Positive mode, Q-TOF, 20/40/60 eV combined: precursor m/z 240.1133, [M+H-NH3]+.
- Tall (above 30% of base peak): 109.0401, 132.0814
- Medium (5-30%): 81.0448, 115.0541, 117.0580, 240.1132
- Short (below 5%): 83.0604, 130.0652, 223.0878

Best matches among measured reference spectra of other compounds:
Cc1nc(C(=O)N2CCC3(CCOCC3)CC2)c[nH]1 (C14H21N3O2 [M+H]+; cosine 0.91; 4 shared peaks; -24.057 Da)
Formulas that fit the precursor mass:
C14H16N4O (+0.6 ppm), C10H21FO6 (+1.4 ppm), C7H21N4O4P (+9.9 ppm); 14 CHNOPSFCl formulas within 10 ppm
Deduce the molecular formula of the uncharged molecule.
C14H16N4O
Annotate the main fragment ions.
132.0814 C9H10N+, 130.0652 C9H8N+, 117.0580 C8H7N+, 115.0541 C9H7+, 109.0401 C5H5N2O+, 81.0448 C4H5N2+
Neutral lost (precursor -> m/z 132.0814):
C5H4N2O
Identify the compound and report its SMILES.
Cc1nc(C(=O)NC2Cc3ccccc3C2N)c[nH]1
